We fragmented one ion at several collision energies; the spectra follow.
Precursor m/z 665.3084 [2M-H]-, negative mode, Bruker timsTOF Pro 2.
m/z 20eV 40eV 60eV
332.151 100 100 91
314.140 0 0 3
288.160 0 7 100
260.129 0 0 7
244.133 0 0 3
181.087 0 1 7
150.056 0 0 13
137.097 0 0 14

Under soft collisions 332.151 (C18H22NO5-) leads; under hard collisions 288.160 (C17H22NO3-) leads.
1. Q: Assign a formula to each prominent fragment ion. 332.151 C18H22NO5-; 288.160 C17H22NO3-; 150.056 C8H8NO2-; 137.097 C9H13O-
2. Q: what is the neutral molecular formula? C18H23NO5
3. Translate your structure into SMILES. C1COc2cccc(NC(=O)CC3(CC(=O)O)CCCCC3)c2O1
